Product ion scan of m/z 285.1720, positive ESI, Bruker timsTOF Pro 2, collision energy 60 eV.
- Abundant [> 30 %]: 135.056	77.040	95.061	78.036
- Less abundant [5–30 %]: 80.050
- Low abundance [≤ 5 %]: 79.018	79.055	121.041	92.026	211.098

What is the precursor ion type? [M+H]+
How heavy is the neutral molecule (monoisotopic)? 284.1637
Candidate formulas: C8H22ClFN8 (+2.6 ppm), C16H20N4O (+3.6 ppm), C11H20F4N4 (+8.1 ppm), C13H24N4OS (-8.3 ppm), C9H17FN10 (+9.0 ppm); 16 CHNOPSFCl formulas within 10 ppm
Which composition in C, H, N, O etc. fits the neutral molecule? C16H20N4O
Fragment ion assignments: 135.056 C7H7N2O+, 95.061 C5H7N2+, 78.036 C5H4N+
What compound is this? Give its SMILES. CC(C)(C)n1nc(C(=O)Nc2ccccn2)cc1C1CC1
